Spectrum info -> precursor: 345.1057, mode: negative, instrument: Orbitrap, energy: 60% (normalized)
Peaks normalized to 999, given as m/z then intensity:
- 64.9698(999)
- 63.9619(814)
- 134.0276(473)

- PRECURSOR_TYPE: [M-H]-
- Formulas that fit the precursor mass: C13H22N4O3S2 (-1.0 ppm), C11H22ClF2N4O2P (-2.1 ppm), C11H23ClN2O8 (-3.8 ppm), C14H23N2O4PS (+3.9 ppm); 44 CHNOPSFCl formulas within 5 ppm
- From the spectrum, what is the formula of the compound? C13H22N4O3S2
- Annotated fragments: 134.0276 C4H8NO2S-; 64.9698 HO2S-; 63.9619 O2S-
- Identify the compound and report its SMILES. CSCC(C)(O)CNc1ccc(S(=O)(=O)NCC2CC2)nn1
